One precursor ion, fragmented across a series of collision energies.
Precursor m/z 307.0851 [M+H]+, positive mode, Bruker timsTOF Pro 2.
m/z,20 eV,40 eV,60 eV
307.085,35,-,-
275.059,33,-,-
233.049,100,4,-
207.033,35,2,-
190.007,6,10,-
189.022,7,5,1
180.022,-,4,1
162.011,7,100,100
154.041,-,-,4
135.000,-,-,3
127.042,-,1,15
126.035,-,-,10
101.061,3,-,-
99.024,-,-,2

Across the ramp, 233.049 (C12H10ClN2O+) is the base peak at the low end and 162.011 (C9H5ClN+) at the high end.
What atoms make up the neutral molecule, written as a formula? C15H15ClN2O3. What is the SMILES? COC(=O)CC(C)NC(=O)c1ccc2ccc(Cl)cc2n1.
